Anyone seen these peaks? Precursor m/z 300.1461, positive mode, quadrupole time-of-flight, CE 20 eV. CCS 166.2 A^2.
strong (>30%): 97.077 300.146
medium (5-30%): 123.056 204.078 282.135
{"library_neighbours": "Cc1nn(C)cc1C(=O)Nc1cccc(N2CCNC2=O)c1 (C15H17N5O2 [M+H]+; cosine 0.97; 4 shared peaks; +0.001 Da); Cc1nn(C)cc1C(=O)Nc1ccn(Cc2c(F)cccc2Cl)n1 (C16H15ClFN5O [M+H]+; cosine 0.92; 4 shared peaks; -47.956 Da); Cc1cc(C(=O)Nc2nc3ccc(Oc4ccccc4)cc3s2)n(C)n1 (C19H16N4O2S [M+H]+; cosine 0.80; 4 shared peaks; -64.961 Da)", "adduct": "[M+H]+", "candidate_formulas": "C15H17N5O2 (+2.0 ppm), C11H25NO6S (-4.8 ppm), C10H17F4N5O (+6.4 ppm), C7H22ClN9S (-6.4 ppm), C9H22ClN5O4 (+9.3 ppm); 25 CHNOPSFCl formulas within 10 ppm", "formula": "C15H17N5O2", "fragments": "282.135 C15H16N5O+; 204.078 C10H10N3O2+; 123.056 C6H7N2O+; 97.077 C5H9N2+", "smiles": "c1(C)c(C(=O)Nc2cccc(N3CCNC3=O)c2)cnn1C"}
